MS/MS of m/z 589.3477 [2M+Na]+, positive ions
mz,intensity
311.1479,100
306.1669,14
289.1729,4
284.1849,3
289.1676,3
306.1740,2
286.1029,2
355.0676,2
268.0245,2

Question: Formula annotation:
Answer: C15H25NO4
Question: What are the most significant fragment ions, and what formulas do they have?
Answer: 306.1669 C15H25NNaO4+
Question: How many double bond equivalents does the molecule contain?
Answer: 4
Question: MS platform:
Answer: Bruker timsTOF Pro 2
Question: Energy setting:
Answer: stepped 20/40/60 eV
Question: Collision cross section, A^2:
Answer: 242.4
